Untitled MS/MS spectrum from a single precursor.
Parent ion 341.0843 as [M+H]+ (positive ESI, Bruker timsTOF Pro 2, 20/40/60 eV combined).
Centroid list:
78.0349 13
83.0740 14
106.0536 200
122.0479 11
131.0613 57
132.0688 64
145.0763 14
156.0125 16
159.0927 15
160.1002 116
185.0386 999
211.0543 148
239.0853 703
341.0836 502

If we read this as [M+H]+, the neutral should be 341.0843 - 1.0073 = 340.0770 Da.
106 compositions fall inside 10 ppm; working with C14H17ClN4O2S (+2.8 ppm; RDBE 8).
Observed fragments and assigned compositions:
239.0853 C11H15N2O2S+, loss of C3H3ClN2
211.0543 C9H11N2O2S+, loss of C5H7ClN2
185.0386 C7H9N2O2S+, loss of C7H9ClN2
160.1002 C10H12N2+, loss of C4H6ClN2O2S
132.0688 C8H8N2+, loss of C6H10ClN2O2S
Name: 2-[4-(4-chloro-1H-pyrazol-1-yl)piperidin-1-yl]-5-methanesulfonylpyridine; Formula: C14H17ClN4O2S; SMILES: CS(=O)(=O)c1ccc(N2CCC(n3cc(Cl)cn3)CC2)nc1
